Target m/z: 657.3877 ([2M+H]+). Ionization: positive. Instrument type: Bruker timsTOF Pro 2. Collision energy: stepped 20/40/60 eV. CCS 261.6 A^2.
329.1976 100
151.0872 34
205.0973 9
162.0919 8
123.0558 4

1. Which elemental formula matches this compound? C18H24N4O2
2. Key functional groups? amide, methoxy, pyridine, pyrrolidine, pyrazole
3. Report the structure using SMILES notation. CCn1nc(C)c(C(=O)N2CCC(c3cccnc3OC)C2)c1C
